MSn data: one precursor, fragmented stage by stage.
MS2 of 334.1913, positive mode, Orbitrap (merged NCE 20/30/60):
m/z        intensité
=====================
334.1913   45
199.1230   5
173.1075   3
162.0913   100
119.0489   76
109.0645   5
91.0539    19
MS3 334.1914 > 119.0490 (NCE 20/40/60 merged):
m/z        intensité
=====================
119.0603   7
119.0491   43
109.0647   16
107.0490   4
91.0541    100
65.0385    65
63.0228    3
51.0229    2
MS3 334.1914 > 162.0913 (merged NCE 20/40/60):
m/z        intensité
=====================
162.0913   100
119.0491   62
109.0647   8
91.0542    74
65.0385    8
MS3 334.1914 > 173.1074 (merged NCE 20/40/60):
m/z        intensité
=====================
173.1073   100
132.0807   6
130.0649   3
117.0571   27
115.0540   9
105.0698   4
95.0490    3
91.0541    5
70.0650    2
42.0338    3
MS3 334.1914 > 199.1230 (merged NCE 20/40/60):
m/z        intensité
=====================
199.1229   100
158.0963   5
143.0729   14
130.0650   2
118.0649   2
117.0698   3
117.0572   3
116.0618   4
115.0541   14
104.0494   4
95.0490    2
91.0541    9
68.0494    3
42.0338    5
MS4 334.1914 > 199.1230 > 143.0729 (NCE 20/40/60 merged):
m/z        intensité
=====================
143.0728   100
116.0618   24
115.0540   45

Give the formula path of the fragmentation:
C21H24N3O+ -(C13H17N3)-> C8H7O+
C21H24N3O+ -(C11H12N2)-> C10H12NO+
C21H24N3O+ -(C10H11NO)-> C11H13N2+
C21H24N3O+ -(C8H9NO)-> C13H15N2+ -(C3H6N)-> C10H9N+
- What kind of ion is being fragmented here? [M+H]+
- Give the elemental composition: C21H23N3O
- Translate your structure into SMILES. Cc1ccccc1C(=O)NCCn1nc(C)c(-c2ccccc2)c1C
